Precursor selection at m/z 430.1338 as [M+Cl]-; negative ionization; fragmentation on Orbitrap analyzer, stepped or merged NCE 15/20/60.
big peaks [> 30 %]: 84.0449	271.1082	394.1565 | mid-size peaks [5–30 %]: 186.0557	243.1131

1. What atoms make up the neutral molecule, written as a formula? C22H22FN3O3
2. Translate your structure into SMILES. O=C(Nc1ccc(CN2CCCC2=O)cc1)C1CC(=O)N(c2ccccc2F)C1
